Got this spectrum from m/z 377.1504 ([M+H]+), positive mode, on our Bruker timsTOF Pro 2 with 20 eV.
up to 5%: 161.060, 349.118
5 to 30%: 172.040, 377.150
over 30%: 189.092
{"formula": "C22H20N2O4", "fragments": "189.092 C12H13O2+; 172.040 C10H6NO2+", "name": "N-[1-(7-ethoxy-1-benzofuran-2-yl)ethyl]-1-oxo-1,2-dihydroisoquinoline-4-carboxamide", "smiles": "CCOc1cccc2cc(C(C)NC(=O)c3c[nH]c(=O)c4ccccc34)oc12"}
